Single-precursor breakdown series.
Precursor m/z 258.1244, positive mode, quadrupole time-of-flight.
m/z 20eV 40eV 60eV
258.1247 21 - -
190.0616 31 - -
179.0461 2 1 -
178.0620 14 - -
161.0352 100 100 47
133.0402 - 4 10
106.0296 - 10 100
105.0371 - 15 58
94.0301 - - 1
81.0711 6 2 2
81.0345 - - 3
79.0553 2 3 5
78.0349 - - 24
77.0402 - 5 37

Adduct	[M+H]+
Fragments	190.0616 C9H8N3O2+; 178.0620 C8H8N3O2+; 161.0352 C8H5N2O2+; 133.0402 C7H5N2O+; 78.0349 C5H4N+; 77.0402 C6H5+
Formula	C14H15N3O2
Smiles	O=C(c1cc(-c2ccco2)[nH]n1)N1CCC2CC2C1
